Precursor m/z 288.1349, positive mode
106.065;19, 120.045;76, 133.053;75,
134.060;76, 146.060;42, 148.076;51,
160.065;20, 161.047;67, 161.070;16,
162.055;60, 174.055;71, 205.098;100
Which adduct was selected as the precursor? [M+H]+
Candidate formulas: C12H18FN3O4 (-1.8 ppm), C15H17N3O3 (+2.2 ppm), C10H18ClN7O (+5.2 ppm), C7H22ClN7OS (-6.6 ppm); 28 CHNOPSFCl formulas within 10 ppm
Best-fit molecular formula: C15H17N3O3
Suggested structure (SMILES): CNC(=O)C1CN(Cc2cc(C)on2)c2ccccc2O1
State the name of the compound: N-methyl-4-[(5-methyl-1,2-oxazol-3-yl)methyl]-3,4-dihydro-2H-1,4-benzoxazine-2-carboxamide
Instrument: Bruker timsTOF Pro 2
Collision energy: 40 eV
Collision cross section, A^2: 161.9
